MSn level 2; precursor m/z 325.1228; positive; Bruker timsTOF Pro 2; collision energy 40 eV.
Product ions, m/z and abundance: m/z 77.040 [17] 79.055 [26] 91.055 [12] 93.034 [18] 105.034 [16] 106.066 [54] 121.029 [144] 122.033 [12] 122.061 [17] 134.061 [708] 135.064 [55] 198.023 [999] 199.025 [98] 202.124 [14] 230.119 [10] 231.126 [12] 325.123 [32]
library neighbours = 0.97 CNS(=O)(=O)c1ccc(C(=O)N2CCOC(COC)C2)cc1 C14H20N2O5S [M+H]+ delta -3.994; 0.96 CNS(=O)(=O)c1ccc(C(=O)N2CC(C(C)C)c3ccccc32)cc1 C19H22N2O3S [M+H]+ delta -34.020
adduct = [M+H]+
candidate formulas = C17H22Cl2N2 (-1.5 ppm), C15H20N2O4S (+3.5 ppm), C9H21N6O3PS (+6.7 ppm), C14H23F2O2PS (+9.5 ppm); 61 CHNOPSFCl formulas within 10 ppm
formula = C15H20N2O4S
fragments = 198.023 C8H8NO3S+; 134.061 C8H8NO+; 121.029 C7H5O2+
groups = amide; sulfonamide; benzene ring; pyrrolidine
smiles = N(C)S(=O)(=O)c1ccc(C(=O)N2CCC3(CCOC3)C2)cc1
name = N-methyl-4-{2-oxa-7-azaspiro[4.4]nonane-7-carbonyl}benzene-1-sulfonamide
